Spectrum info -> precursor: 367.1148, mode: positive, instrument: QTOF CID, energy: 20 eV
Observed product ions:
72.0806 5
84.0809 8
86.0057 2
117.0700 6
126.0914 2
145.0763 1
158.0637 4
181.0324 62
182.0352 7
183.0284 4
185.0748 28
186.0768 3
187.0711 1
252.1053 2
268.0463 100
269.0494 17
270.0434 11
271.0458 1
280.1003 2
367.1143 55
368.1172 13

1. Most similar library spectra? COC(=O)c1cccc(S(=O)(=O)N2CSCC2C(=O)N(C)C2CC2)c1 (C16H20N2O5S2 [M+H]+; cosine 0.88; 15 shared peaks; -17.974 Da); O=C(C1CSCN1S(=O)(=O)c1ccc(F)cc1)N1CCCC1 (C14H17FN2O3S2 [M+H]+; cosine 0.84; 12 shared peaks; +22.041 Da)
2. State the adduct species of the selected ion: [M+H]+
3. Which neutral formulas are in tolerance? C17H22N2O3S2 (+0.9 ppm), C12H23ClN6OS2 (+3.3 ppm), C20H15F5O (+8.8 ppm); 130 CHNOPSFCl formulas within 10 ppm
4. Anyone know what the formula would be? C17H22N2O3S2
5. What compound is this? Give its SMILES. CN(C(=O)C1CSCN1S(=O)(=O)c1ccc2c(c1)CCC2)C1CC1
